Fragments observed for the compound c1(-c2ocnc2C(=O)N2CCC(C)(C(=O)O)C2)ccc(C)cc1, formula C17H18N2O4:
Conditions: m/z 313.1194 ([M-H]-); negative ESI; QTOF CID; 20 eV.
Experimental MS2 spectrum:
MEDIUM (5-30%) at m/z 269.123 / 269.134 / 130.066.
LARGE (>30%) at m/z 313.119 / 158.060.
CCS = 183.7
